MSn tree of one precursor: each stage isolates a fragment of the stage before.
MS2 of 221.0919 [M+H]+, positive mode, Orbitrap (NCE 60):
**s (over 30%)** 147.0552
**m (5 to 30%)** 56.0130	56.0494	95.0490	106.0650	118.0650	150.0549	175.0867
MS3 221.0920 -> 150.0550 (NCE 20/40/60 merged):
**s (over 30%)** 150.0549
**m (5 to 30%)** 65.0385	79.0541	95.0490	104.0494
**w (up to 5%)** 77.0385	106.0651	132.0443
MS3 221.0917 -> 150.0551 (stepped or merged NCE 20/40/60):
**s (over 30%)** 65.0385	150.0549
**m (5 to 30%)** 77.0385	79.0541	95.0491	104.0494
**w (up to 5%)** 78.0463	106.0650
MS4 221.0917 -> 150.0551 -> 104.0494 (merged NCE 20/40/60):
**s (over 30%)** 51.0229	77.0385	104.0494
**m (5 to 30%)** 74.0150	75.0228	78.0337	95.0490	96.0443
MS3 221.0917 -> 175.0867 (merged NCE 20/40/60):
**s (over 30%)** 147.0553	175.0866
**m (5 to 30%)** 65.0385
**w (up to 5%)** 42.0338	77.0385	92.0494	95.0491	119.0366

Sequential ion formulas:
C11H13N2O3+ -(C3H5NO)-> C8H8NO2+ -(CH2O2)-> C7H6N+
C11H13N2O3+ -(CH2O2)-> C10H11N2O+
1. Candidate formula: C11H12N2O3
2. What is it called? 3-(2-oxo-1,3-diazinan-1-yl)benzoic acid
3. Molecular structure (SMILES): O=C(O)c1cccc(N2CCCNC2=O)c1
